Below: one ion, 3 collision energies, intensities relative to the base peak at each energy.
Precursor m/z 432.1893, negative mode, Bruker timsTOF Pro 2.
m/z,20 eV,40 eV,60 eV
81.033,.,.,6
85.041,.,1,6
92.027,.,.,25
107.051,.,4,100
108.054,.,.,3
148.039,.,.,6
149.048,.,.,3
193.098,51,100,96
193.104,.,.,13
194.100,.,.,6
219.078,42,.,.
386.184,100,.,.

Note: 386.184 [C19H24N5O4-] is the top peak at low CE, replaced by 107.051 [C7H7O-] once the energy is high.
{"adduct": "[M+HCOO]-", "formula": "C19H25N5O4", "smiles": "COc1cccc(C(=O)NCCNC(=O)Nc2cnn(CC3CCCO3)c2)c1"}
